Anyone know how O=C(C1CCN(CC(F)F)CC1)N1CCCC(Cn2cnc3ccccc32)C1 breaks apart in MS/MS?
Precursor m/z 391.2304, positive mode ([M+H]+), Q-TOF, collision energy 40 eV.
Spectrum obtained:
mass,rel_int %
133.076,3
148.094,24
158.078,6
176.089,100
216.150,3
273.178,3
391.231,6
CCS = 196.1
